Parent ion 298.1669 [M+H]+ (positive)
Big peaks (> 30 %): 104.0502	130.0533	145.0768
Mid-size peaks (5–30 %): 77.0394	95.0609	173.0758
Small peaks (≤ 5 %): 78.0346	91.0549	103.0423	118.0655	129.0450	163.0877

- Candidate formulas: C16H19N5O (+2.2 ppm), C12H24FNO6 (+2.9 ppm), C12H27NO5S (-4.6 ppm), C11H19F4N5 (+6.6 ppm), C13H23N5OS (-9.1 ppm); 19 CHNOPSFCl formulas within 10 ppm
- Provide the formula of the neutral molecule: C16H19N5O
- The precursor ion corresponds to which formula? C16H20N5O+
- Fragment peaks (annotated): 145.0768 C9H9N2+, 130.0533 C8H6N2+, 95.0609 C5H7N2+, 77.0394 C6H5+
- Tentative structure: Cc1nc2cc(C(=O)N(C)Cc3nccn3C)ccc2n1C
- Instrument: Bruker timsTOF Pro 2
- Energy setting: 60 eV
- Collision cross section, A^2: 176.1
